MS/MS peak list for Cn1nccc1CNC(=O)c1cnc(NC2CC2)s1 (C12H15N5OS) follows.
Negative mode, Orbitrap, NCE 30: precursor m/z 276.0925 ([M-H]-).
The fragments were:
MZ: 276.091, 235.052, 193.030, 139.032, 97.994
Abund: 482, 673, 253, 999, 301
label: C12H14N5OS-, C9H9N5OS-, -, C6H7N2S-, C3H2N2S-
